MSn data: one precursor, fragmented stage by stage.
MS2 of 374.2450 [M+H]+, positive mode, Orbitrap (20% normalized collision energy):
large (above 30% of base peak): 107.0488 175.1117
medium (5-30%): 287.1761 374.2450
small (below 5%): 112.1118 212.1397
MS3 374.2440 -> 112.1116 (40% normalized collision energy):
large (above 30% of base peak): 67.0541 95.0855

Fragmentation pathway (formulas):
C21H32N3O3+ -(C14H18N2O3)-> C7H14N+
1. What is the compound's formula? C21H31N3O3
2. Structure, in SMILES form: O=C(NCc1ccc(OC2CCCC2)cc1)N1CCC(N2CCOCC2)C1
